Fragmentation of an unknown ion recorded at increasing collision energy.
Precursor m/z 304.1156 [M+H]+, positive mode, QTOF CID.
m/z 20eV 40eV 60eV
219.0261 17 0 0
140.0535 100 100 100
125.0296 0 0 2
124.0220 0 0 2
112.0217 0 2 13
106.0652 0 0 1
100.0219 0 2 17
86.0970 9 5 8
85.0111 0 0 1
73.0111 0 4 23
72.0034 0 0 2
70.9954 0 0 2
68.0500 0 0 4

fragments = 219.0261 C7H11N2O2S2+, 140.0535 C7H10NS+, 112.0217 C5H6NS+, 100.0219 C4H6NS+
formula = C12H21N3O2S2
smiles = c1sc(C(C)(C)NS(=O)(=O)N2CCCC2C)nc1C
